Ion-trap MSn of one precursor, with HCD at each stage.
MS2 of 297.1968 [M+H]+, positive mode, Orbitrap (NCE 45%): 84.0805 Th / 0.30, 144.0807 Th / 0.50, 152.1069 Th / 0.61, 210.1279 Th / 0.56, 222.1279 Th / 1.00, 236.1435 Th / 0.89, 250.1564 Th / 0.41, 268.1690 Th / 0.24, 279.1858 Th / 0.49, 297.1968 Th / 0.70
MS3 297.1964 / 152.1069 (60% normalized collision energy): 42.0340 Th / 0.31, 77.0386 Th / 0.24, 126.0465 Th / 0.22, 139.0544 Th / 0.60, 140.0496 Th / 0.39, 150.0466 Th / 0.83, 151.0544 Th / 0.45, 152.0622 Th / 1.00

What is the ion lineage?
C19H25N2O+, minus C10H11N gives C9H14NO+
MolecularFormula:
C19H24N2O
What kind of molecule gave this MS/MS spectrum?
Eburnan-type alkaloids
Metabolite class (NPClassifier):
Alkaloids / Tryptophan alkaloids / Aspidosperma type
Inferred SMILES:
C1CCC2(CC)CC(O)n3c4c(c5ccccc53)CCN1C42
Molecule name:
14-Isoeburnamine
